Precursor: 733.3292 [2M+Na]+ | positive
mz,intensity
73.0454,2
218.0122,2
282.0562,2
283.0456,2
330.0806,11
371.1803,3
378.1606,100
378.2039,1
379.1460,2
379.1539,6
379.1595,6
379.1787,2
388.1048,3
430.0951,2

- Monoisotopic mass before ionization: 355.1696
- From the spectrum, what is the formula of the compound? C20H22FN3O2
- Functional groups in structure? amide; lactam; aniline nitrogen; benzene ring; aryl fluoride
- Candidate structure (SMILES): CC(=O)N(C)c1cccc(NC2CCCN(c3ccccc3F)C2=O)c1
- Instrument: Bruker timsTOF Pro 2
- Collision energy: stepped 20/40/60 eV
- Collision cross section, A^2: 248.9
